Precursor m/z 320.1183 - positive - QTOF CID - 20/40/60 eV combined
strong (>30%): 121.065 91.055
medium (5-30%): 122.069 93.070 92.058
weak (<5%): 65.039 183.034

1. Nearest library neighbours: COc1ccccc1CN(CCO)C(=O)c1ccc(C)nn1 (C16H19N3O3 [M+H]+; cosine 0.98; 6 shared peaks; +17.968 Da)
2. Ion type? [M+H]+
3. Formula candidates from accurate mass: C8H16F3N5O5 (+2.1 ppm), C14H17N5O2S (+2.3 ppm), C9H17F4N5OS (+6.4 ppm), C10H23ClFN3O3S (-7.0 ppm), C15H18N3O3P (+7.7 ppm); 56 CHNOPSFCl formulas within 10 ppm
4. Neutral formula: C14H17N5O2S
5. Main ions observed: 121.065 C8H9O+; 93.070 C7H9+; 91.055 C7H7+
6. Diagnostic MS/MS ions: 91.055 = benzyl/tropylium
7. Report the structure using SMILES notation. COc1ccccc1CNC(=O)CSc1nnnn1C1CC1
